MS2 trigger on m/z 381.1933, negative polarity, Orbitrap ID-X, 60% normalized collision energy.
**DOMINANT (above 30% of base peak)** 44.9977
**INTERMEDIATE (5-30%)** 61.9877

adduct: [M+HCOO]-
formula: C20H24N4O
smiles: Cc1ccccc1-c1ccc(N2CCC(C(=O)NC3CC3)CC2)nn1
